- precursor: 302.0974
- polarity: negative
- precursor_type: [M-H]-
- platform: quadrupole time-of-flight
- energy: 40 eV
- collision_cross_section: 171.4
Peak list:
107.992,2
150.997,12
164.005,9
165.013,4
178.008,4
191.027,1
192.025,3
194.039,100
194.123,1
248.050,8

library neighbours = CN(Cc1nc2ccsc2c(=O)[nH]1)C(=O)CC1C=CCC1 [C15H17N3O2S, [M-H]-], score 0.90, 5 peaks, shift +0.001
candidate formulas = C7H19ClFN7OS (+0.8 ppm), C15H17N3O2S (+1.7 ppm), C10H12F3N7O (-2.9 ppm), C12H15F6NO (-3.7 ppm), C20H14FNO (-4.2 ppm); 45 CHNOPSFCl formulas within 10 ppm
formula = C15H17N3O2S
name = N-methyl-N-({4-oxo-3H,4H-thieno[3,2-d]pyrimidin-2-yl}methyl)cyclohex-3-ene-1-carboxamide
smiles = CN(Cc1nc2ccsc2c(=O)[nH]1)C(=O)C1CC=CCC1
